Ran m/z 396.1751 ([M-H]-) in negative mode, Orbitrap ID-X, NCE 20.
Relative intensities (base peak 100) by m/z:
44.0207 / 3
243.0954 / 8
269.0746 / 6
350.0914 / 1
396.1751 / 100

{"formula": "C22H27N3O2S", "smiles": "NC(=O)c1c(NC(=O)C2CCCCC2)sc2c1CCN(Cc1ccccc1)C2"}
